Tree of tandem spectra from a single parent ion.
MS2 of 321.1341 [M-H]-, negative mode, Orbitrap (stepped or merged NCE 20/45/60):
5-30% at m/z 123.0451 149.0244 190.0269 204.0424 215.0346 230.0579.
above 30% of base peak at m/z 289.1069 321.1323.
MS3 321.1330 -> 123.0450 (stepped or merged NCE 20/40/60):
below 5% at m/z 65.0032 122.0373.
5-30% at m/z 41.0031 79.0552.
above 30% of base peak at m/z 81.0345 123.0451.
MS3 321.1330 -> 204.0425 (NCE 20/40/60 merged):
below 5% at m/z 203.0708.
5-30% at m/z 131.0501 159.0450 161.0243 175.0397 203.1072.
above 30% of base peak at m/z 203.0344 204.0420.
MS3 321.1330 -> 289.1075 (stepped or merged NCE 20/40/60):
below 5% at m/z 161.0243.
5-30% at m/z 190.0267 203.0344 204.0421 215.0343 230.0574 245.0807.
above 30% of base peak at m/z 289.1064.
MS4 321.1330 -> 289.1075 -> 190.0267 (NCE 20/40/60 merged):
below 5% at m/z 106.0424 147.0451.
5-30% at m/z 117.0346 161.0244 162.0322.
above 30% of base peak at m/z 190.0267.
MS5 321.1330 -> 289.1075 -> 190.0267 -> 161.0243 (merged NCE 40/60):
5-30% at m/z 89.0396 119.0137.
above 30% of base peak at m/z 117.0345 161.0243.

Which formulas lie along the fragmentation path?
C17H21O6- -(CH4O)-> C16H17O5-
- Anyone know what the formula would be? C17H22O6
- NP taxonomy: Polyketides; Macrolides; Zearalenones
- Putative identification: 11-beta-methoxycurvularin
- Structure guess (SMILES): COC1CCCC(C)OC(=O)Cc2cc(O)cc(O)c2C(=O)C1
- Which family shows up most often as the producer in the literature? Trichocomaceae
